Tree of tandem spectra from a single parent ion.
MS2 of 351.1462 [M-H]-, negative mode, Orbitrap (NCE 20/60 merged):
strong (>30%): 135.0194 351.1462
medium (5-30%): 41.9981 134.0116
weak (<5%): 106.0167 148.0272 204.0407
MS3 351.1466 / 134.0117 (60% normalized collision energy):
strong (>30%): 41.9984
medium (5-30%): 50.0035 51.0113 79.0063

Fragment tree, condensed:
C19H19N4O3-, minus C13H17N2O gives C6H2N2O2-
Formula: C19H20N4O3
Smiles: Cc1cccc(N2CCN(C(=O)c3ccc4oc(=O)[nH]c4n3)CC2)c1C
